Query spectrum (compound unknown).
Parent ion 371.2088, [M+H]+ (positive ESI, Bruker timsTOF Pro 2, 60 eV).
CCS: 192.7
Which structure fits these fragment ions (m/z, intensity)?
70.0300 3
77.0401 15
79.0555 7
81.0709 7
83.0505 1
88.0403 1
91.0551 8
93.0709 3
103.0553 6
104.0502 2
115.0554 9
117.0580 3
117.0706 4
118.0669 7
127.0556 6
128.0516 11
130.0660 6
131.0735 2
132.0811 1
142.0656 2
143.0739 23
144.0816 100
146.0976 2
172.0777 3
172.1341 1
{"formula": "C20H26N4O3", "smiles": "Cc1c(CC(=O)N2CCOCC3(CCOCC3)C2)nnn1-c1ccccc1"}
